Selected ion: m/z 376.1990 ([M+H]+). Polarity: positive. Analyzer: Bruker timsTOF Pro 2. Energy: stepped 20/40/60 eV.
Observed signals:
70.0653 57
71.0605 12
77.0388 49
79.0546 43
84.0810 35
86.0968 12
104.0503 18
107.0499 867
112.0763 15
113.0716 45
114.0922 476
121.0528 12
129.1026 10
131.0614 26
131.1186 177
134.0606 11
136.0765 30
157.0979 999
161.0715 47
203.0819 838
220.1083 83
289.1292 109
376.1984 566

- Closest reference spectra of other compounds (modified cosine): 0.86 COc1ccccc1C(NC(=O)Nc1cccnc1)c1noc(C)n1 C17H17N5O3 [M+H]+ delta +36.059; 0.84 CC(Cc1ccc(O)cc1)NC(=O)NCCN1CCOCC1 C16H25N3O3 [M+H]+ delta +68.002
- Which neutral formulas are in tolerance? C11H22F5N9 (-0.3 ppm), C16H30FN5S2 (-2.5 ppm), C18H25N5O4 (+2.8 ppm), C13H31FN3O6P (-4.6 ppm), C14H31ClFN3O5 (-5.1 ppm); 56 CHNOPSFCl formulas within 10 ppm
- Suggest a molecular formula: C18H25N5O4
- Label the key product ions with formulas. 289.1292 C14H17N4O3+; 220.1083 C11H14N3O2+; 203.0819 C11H11N2O2+; 157.0979 C7H13N2O2+; 131.1186 C6H15N2O+; 114.0922 C6H12NO+; 107.0499 C7H7O+; 70.0653 C4H8N+
- Please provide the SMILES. COc1ccccc1C(NC(=O)NCCN1CCOCC1)c1noc(C)n1
